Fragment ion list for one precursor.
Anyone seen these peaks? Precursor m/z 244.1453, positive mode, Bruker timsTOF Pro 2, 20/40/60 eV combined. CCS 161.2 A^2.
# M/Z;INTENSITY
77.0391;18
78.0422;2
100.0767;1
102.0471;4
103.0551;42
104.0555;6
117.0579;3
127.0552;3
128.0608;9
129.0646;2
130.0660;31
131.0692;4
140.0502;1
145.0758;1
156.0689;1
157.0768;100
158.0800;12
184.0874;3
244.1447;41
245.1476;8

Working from [M+H]+: M = 244.1453 - 1.0073 = 243.1380 Da.
Taking C14H17N3O from the 8 candidates at 10 ppm (+3.5 ppm error, RDBE 8).
The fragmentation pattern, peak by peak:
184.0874 C11H10N3+, loss of C3H8O
157.0768 C10H9N2+, loss of C4H9NO
77.0391 C6H5+, loss of C8H13N3O; phenyl
Structural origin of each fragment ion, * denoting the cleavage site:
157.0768 *Cn1cc(-c2ccccc2)cn1
77.0391 *c1ccccc1
This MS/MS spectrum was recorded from CCCNC(=O)Cn1cc(-c2ccccc2)cn1, which has the formula C14H17N3O.
